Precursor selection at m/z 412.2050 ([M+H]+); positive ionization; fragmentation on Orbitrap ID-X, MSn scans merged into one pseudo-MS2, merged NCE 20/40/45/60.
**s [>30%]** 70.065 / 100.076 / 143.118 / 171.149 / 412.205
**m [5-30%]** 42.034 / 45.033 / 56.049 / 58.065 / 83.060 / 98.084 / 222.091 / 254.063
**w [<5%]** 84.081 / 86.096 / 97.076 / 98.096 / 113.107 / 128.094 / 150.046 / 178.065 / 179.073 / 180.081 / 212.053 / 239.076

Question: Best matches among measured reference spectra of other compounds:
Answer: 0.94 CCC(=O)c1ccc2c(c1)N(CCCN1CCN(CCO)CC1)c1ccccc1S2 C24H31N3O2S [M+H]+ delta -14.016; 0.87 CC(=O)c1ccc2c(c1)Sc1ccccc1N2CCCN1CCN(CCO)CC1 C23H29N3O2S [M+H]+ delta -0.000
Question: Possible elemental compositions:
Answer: C23H29N3O2S (-0.8 ppm), C14H31FN7O2PS (-1.1 ppm), C12H29ClF3N7O3 (+1.2 ppm), C18H24F3N7O (-4.2 ppm), C14H30ClN7O5 (-4.8 ppm); 47 CHNOPSFCl formulas within 5 ppm
Question: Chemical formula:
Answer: C23H29N3O2S
Question: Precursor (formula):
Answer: C23H30N3O2S+
Question: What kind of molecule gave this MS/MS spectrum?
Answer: Organoheterocyclic compounds > Benzothiazines > Phenothiazines
Question: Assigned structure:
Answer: CC(=O)c1ccc2c(c1)N(CCCN1CCN(CCO)CC1)c1ccccc1S2
Question: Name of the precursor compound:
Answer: Acetophenazine
